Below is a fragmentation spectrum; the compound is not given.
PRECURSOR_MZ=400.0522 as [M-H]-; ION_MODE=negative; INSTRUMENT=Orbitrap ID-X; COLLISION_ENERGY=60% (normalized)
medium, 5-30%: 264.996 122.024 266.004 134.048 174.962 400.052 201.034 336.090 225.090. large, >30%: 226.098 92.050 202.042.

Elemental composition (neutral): C19H16ClN3O3S. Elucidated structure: O=C(NCc1ccccn1)c1ccc(NS(=O)(=O)c2cccc(Cl)c2)cc1.
